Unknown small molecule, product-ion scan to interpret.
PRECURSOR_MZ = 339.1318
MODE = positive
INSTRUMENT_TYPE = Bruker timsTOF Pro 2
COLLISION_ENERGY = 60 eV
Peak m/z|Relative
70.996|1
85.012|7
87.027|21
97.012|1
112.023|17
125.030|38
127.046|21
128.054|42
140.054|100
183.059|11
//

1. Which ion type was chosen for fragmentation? [M+H]+
2. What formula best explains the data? C15H22N4OS2
3. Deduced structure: CC(C)(NC(=O)NCCc1ncc(CC)s1)c1nc(C)cs1
